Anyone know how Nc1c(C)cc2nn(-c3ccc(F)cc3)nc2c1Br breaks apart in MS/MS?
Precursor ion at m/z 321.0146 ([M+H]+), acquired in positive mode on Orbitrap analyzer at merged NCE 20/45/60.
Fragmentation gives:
mz,intensity,formula
109.0318,11,
110.0396,14,
213.0820,29,
214.0894,8,
242.0960,32,C13H11FN4+
321.0146,100,C13H11BrFN4+
